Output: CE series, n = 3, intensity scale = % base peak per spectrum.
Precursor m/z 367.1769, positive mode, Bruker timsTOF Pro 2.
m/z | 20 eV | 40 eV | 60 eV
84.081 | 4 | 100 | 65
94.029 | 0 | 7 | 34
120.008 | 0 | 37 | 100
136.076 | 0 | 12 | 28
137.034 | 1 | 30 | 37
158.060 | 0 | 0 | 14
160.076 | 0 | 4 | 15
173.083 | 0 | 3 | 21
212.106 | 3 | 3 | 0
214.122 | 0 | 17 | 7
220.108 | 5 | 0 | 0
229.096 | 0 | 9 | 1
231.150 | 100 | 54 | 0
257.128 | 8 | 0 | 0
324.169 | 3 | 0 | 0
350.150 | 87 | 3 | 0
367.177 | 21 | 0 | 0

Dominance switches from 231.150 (C14H19N2O+) to 120.008 (C6H2NO2+) across the collision energy range.
Question: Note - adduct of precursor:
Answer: [M+H]+
Question: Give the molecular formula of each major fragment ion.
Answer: 350.150 C20H20N3O3+, 231.150 C14H19N2O+, 214.122 C14H16NO+, 160.076 C10H10NO+, 158.060 C10H8NO+, 137.034 C6H5N2O2+, 120.008 C6H2NO2+, 94.029 C5H4NO+
Question: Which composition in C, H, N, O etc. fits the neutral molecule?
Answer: C20H22N4O3
Question: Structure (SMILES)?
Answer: COc1ccc2[nH]cc(C3CCN(C(=O)c4cc(C(N)=O)c[nH]4)CC3)c2c1
